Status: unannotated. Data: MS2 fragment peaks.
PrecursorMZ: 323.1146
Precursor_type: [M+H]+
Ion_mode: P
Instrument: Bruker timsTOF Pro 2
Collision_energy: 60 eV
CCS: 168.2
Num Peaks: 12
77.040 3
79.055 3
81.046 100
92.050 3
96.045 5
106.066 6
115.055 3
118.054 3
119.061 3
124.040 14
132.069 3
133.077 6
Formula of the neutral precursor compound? C17H14N4O3. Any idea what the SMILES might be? N#Cc1cccc(OCc2ccoc2C(=O)NCc2cc[nH]n2)c1.
